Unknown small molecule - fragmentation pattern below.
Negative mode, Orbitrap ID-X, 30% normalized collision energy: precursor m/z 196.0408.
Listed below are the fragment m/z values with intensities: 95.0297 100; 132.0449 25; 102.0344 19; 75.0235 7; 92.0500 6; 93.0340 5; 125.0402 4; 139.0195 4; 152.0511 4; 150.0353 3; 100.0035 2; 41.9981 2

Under [M-H]-, neutral M equals 196.0408 + 1.0073 = 197.0481 Da.
Of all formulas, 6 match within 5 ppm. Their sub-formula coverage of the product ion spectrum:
C4H9ClFN5O +0.6 ppm, 36%
C5H7N7S -1.5 ppm, 0%
C12H7NO2 +2.0 ppm, 36%
C7H10F3NS -2.7 ppm, 60%
C9H8FNO3 -3.8 ppm, 100%
m/z 132.0449 cannot arise from C7H10F3NS, but from C9H8FNO3 it is readily C8H6NO-.
Selected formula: C9H8FNO3 (error -3.8 ppm, RDBE 6).
Explained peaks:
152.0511 C8H7FNO-, loss of carbon dioxide (CO2)
132.0449 C8H6NO-, loss of CHFO2
125.0402 C7H6FO-, loss of C2HNO2
102.0344 C7H4N-, loss of C2H3FO3
95.0297 C6H4F-, loss of C3H3NO3
92.0500 C6H6N-, loss of C3HFO3
75.0235 C6H3-, loss of C3H4FNO3
The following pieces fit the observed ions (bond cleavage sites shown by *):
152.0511 *CNC(=O)c1ccccc1F
132.0449 *CNC(=O)c1ccccc1*
125.0402 *C(=O)c1ccccc1F
95.0297 *c1ccccc1F
Hence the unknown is O=C(O)CNC(=O)c1ccccc1F, corresponding to C9H8FNO3.
